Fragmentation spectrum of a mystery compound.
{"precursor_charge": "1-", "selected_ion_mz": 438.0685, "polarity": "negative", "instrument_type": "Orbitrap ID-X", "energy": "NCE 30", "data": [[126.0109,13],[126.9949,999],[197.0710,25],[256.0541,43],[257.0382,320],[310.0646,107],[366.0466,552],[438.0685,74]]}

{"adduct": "[M-H]-", "neutral_mass": "439.0757", "precursor_ion": "C22H17ClN3O3S-", "formula": "C22H18ClN3O3S", "rdbe": "15", "groups": "amide, lactam, benzene ring, pyridine, aryl chloride", "smiles": "CC(Oc1cccc(Cl)c1)C(=O)Nc1ccc2c(c1)Sc1ncccc1C(=O)N2C"}
